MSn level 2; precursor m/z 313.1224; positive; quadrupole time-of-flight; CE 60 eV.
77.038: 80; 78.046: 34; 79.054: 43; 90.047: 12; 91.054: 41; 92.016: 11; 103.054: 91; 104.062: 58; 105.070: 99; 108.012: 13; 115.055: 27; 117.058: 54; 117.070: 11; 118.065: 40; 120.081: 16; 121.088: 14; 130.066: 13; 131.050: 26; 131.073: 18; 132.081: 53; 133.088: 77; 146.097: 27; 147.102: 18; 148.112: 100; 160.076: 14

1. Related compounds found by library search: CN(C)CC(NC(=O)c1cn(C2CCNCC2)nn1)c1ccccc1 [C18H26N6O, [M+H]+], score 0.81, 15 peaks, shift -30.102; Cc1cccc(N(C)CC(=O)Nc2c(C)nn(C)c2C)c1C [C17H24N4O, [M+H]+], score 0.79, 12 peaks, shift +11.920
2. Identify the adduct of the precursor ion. [M+H]+
3. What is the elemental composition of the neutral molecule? C14H20N2O4S
4. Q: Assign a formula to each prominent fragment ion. 148.112 C10H14N+, 105.070 C8H9+, 103.054 C8H7+
5. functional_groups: amide; alcohol; sulfonamide; benzene ring
6. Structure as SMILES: c1cc(C(C)C(=O)N2CC(O)C2)ccc1S(=O)(=O)N(C)C
